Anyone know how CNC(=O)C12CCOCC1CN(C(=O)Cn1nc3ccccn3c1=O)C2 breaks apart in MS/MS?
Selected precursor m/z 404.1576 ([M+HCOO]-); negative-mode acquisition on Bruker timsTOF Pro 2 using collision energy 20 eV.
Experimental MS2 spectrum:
358.1515: 100 [C17H20N5O4-]
315.1457: 43 [C16H19N4O3-]
238.1193: 23
